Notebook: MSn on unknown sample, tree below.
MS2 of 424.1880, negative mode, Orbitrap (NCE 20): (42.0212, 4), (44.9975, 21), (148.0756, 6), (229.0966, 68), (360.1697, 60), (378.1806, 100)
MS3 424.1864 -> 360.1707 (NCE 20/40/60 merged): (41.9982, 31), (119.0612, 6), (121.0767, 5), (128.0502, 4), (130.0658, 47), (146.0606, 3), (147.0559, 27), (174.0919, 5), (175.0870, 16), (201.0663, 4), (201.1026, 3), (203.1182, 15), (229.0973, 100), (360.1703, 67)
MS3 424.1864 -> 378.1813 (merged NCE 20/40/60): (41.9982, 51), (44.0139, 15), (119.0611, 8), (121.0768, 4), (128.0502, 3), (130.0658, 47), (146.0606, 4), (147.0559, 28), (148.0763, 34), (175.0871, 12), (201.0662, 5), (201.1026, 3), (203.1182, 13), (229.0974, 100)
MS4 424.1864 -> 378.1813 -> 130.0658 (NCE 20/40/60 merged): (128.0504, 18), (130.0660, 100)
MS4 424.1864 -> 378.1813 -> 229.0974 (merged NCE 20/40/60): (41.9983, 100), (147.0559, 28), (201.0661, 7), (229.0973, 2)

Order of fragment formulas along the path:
C23H26N3O5- -(CH4O3)-> C22H22N3O2-
C23H26N3O5- -(CH2O2)-> C22H24N3O3- -(C13H16N2O3)-> C9H8N-
C23H26N3O5- -(CH2O2)-> C22H24N3O3- -(C9H11NO)-> C13H13N2O2-
Ionization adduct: [M+HCOO]-. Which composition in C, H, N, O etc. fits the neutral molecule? C22H25N3O3. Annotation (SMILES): O=C(NCc1cccc(NC(=O)C2CCC2)c1)NC1c2ccccc2CC1O.
